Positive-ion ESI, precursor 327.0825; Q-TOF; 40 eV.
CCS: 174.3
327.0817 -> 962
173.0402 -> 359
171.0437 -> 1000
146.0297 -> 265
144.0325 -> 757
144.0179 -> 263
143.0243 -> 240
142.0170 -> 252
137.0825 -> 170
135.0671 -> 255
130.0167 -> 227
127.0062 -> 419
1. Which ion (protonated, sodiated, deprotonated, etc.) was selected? [M+H]+
2. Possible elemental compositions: C14H13ClF2N4O (+1.9 ppm), C12H19ClO8 (-5.0 ppm), C15H6N10 (-7.6 ppm), C10H17F2N4O2PS (-7.9 ppm), C11H17ClF2N4OS (-8.4 ppm); 84 CHNOPSFCl formulas within 10 ppm
3. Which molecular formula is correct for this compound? C14H13ClF2N4O
4. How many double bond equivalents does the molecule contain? 9
5. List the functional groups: benzene ring, morpholine, pyrimidine, aryl fluoride, aryl chloride
6. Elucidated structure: c1(Cl)c(N)ncnc1N1CCOC(c2ccc(F)c(F)c2)C1
